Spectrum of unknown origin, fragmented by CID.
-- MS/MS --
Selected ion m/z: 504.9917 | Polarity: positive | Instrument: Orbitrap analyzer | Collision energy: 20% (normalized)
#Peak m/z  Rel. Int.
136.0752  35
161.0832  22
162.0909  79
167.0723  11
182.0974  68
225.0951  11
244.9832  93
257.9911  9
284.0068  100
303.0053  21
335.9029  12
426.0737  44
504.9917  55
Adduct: [M+H]+
Neutral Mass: 503.9848
Formula: C22H19Br2FN2O
Rdbe: 13
Name: P7C3-A20
Smiles: COc1cccc(NCC(F)Cn2c3ccc(Br)cc3c3cc(Br)ccc32)c1
